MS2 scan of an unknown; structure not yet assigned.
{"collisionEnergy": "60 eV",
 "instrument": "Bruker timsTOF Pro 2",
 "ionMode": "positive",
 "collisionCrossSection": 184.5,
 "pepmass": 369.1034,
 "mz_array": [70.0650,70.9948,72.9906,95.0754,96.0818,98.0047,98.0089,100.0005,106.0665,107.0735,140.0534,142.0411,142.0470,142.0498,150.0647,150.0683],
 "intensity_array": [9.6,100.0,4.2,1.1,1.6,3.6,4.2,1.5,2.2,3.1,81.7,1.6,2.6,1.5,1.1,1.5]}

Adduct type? [M+H]+. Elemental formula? C15H20N4O3S2. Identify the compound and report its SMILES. c1(=O)c2c(ncn1Cc1csc(C(C)C)n1)CN(S(C)(=O)=O)CC2.
